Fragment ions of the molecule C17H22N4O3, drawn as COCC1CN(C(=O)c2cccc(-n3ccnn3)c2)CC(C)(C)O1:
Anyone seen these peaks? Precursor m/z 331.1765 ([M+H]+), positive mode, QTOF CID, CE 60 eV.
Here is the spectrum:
TALL (30-100%): 75.0233 [C6H3+] / 89.0391 [C7H5+] / 116.0498 [C8H6N+] | MEDIUM (5-30%): 74.0157 [C6H2+] / 76.0309 [C6H4+] / 90.0340 [C6H4N+] / 104.0262 / 144.0445 [C9H6NO+] | SHORT (0-5%): 91.0548 [C7H7+] / 144.0566 [C8H6N3+] / 145.0627 / 201.0786 [C10H9N4O+]
